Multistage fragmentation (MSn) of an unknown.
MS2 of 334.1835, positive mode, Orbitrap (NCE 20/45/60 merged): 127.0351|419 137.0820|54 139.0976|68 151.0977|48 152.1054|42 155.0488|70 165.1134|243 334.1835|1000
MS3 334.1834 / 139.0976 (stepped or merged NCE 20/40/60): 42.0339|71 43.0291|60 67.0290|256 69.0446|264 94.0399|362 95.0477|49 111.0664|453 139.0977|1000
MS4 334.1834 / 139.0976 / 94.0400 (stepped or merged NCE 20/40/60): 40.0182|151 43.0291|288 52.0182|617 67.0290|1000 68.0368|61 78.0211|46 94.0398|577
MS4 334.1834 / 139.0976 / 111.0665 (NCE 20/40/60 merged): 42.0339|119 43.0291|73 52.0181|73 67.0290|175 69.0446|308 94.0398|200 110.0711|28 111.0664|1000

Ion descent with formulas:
C17H22F2N5+, minus C11H11F2N gives C6H11N4+, minus C2H7N gives C4H4N3+
C17H22F2N5+, minus C11H11F2N gives C6H11N4+, minus C2H4 gives C4H7N4+
ADDUCT: [M+H]+
FORMULA: C17H21F2N5
SMILES: CCNc1nccc(N2CCN(Cc3ccc(F)cc3F)CC2)n1
